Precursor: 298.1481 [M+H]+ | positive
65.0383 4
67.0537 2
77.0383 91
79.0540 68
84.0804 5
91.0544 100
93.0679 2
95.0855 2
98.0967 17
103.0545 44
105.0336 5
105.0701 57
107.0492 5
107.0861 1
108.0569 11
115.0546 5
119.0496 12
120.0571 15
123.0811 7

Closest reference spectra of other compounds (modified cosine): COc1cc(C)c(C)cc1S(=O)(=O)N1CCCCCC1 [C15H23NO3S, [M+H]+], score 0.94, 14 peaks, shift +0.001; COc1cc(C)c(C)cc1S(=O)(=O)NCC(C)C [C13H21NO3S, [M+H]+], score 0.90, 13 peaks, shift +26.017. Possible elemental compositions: C11H22F2N3O2P (-3.2 ppm), C15H23NO3S (+3.2 ppm), C8H20FN7O2S (+8.4 ppm), C12H19N5O4 (-9.7 ppm); 20 CHNOPSFCl formulas within 10 ppm. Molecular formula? C15H23NO3S. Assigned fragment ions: 105.0701 C8H9+, 103.0545 C8H7+, 91.0544 C7H7+, 79.0540 C6H7+, 77.0383 C6H5+. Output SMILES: Cc1cc(S(=O)(=O)N2CCC(C)CC2)c(OC)cc1C. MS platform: Bruker timsTOF Pro 2. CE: 60 eV. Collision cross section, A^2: 166.4.
